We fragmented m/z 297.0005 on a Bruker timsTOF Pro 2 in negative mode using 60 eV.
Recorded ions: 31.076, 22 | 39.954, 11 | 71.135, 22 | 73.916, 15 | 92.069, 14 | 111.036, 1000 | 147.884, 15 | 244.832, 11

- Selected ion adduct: [M-H]-
- Which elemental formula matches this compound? C13H9Cl2FN2O
- Compound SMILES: O=C(Cc1cc(Cl)ccc1Cl)Nc1ccncc1F
